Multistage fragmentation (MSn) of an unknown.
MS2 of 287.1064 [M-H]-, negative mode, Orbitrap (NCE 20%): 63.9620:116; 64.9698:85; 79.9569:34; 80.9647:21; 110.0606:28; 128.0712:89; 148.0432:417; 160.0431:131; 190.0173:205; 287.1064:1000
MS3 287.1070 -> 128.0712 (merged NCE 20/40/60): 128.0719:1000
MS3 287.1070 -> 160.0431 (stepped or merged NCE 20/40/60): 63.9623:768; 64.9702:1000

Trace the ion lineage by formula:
C12H19N2O4S- -(C6H9NO2S)-> C6H10NO2-
C12H19N2O4S- -(C6H9NO2)-> C6H10NO2S-
1. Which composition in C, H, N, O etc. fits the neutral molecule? C12H20N2O4S
2. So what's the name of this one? 1-[bis(prop-2-en-1-yl)sulfamoyl]piperidine-4-carboxylic acid
3. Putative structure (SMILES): C=CCN(CC=C)S(=O)(=O)N1CCC(C(=O)O)CC1
